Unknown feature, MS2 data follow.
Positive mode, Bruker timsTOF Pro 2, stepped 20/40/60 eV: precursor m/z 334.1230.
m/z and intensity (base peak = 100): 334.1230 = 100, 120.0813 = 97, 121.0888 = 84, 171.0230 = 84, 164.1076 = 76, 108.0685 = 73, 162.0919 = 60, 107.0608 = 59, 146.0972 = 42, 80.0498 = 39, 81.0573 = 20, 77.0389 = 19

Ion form [M+H]+; neutral M computed as 334.1230 - 1.0073 = 333.1157.
Candidate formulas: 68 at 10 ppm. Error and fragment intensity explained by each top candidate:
C13H20FN3O4S -0.4 ppm, 100%
C11H14F3N7O2 -1.2 ppm, 100%
C14H13F2N7O +2.3 ppm, 100%
C16H19N3O3S +3.0 ppm, 100%
Candidates C16H19N3O3S and C11H14F3N7O2 share identical fragment coverage; final call C16H19N3O3S (+3.0 ppm, RDBE 9).
Taking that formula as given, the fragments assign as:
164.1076 C10H14NO+, loss of C6H6N2O2S
162.0919 C10H12NO+, loss of C6H8N2O2S
146.0972 C10H12N+, loss of C6H8N2O3S
121.0888 C8H11N+, loss of C8H9N2O3S
120.0813 C8H10N+, loss of C8H10N2O3S
108.0685 C6H8N2+, loss of C10H12NO3S
107.0608 C6H7N2+, loss of C10H13NO3S
Fragment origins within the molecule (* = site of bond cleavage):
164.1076 *c1c(C)cc(NC(C)=O)cc1C
162.0919 *c1c(C)cc(NC(C)=O)cc1C
121.0888 *Nc1cc(C)c(*)c(C)c1
120.0813 *Nc1cc(C)c(*)c(C)c1
With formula C16H19N3O3S, the structure that explains the spectrum is CC(=O)Nc1cc(C)c(S(=O)(=O)Nc2ccc(C)cn2)c(C)c1.
